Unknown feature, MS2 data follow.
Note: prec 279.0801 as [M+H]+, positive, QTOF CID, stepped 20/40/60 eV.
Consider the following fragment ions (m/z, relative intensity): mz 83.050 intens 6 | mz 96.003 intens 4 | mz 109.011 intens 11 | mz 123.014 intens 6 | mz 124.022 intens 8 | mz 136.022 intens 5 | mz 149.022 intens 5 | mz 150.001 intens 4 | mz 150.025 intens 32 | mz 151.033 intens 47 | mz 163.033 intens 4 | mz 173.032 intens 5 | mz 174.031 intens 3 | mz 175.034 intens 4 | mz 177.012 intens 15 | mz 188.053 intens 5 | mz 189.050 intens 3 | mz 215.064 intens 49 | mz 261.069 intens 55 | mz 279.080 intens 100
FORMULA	C13H14N2O3S
GROUPS	carboxylic acid; alcohol; benzene ring; thiazole
SMILES	O=C(O)C1CC(O)C(Nc2nc3ccccc3s2)C1
